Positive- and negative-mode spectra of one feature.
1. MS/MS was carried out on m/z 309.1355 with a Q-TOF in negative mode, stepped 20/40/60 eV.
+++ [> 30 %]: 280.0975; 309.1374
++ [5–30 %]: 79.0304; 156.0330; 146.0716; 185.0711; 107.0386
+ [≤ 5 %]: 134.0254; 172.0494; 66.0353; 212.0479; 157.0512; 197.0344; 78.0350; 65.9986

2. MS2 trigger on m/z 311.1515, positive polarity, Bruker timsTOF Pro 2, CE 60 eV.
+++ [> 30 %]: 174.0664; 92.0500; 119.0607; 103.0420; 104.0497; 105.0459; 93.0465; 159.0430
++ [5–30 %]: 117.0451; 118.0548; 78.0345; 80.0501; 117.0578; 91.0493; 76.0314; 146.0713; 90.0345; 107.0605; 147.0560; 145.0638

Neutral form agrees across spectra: 310.1428 from 309.1355 as [M-H]-; 310.1442 from 311.1515 as [M+H]+.
Formula	C17H18N4O2
Fragments	from the [M-H]- precursor, 280.0975 C15H12N4O2-; 185.0711 C11H9N2O-; 156.0330 C9H4N2O-; 146.0716 C8H8N3-; 79.0304 C4H3N2-
Name	N-(4-ethoxyphenyl)-1-methyl-5-(1H-pyrrol-1-yl)-1H-pyrazole-4-carboxamide
Smiles	c1cc(OCC)ccc1NC(=O)c1cnn(C)c1-n1cccc1
